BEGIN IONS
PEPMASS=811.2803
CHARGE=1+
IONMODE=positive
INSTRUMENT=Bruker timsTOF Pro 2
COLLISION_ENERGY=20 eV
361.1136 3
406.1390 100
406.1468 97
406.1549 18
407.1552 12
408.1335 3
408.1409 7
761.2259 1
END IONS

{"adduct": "[2M+H]+", "neutral_mass": "405.1358", "formula": "C19H23N3O5S"}
